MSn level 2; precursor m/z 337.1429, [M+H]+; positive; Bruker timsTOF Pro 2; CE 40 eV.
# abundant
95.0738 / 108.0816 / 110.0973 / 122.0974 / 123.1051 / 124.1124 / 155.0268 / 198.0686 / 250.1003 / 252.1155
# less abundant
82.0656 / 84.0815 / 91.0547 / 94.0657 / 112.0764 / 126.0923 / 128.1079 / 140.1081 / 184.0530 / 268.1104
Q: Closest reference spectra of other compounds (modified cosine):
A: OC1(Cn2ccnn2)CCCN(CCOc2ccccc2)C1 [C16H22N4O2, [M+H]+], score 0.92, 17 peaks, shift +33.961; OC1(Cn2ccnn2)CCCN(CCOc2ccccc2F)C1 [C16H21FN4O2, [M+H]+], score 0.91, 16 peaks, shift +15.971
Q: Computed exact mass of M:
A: 336.1353
Q: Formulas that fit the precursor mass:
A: C13H24N2O6S (+0.3 ppm), C16H21ClN4O2 (+1.0 ppm), C13H21F5O4 (-1.1 ppm), C14H17F5N4 (-5.1 ppm), C12H25N4O3PS (-8.6 ppm); 63 CHNOPSFCl formulas within 10 ppm
Q: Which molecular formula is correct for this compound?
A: C16H21ClN4O2
Q: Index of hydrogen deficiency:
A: 8
Q: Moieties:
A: alcohol; tertiary amine; benzene ring; piperidine; aryl chloride
Q: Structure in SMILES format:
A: OC1(Cn2ccnn2)CCCN(CCOc2ccccc2Cl)C1
